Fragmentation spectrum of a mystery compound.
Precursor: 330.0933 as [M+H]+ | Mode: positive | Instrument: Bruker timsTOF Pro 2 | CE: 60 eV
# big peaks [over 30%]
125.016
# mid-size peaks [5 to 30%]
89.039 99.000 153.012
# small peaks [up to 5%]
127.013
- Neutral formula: C15H20ClNO3S
- Notes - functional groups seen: amide, benzene ring, aryl chloride
- Output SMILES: Cc1cc(C(=O)NC2CCCCC2S(C)(=O)=O)ccc1Cl
